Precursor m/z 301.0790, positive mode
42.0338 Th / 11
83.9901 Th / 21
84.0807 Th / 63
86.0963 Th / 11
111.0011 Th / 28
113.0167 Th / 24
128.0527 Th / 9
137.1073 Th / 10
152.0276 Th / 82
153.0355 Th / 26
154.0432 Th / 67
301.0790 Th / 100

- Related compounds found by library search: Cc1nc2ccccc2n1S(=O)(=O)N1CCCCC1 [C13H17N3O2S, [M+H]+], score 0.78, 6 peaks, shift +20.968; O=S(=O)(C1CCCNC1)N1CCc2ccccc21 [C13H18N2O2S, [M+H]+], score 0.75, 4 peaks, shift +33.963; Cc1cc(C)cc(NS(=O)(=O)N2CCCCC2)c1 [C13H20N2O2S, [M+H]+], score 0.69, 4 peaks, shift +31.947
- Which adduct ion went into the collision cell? [M+H]+
- Monoisotopic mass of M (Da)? 300.0715
- Which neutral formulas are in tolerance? C12H22Cl2O2S (-0.1 ppm), C11H16N4O2S2 (+0.9 ppm), C8H17FN4O3S2 (-3.0 ppm), C15H15ClF2O2 (-3.8 ppm); 28 CHNOPSFCl formulas within 5 ppm
- Neutral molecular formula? C11H16N4O2S2
- Fingerprint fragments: 84.0807 = tetrahydropyridinium (piperidine type)
- What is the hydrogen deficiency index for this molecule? 6
- Key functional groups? sulfonamide, piperidine, imidazole
- Translate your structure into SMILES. n12nc(C)sc1nc(C)c2S(=O)(=O)N1CCCCC1
- Substance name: 1-({2,6-DIMETHYLIMIDAZO[2,1-B][1,3,4]THIADIAZOL-5-YL}SULFONYL)PIPERIDINE
- Which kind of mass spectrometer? Orbitrap ID-X
- Collision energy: 45% (normalized)
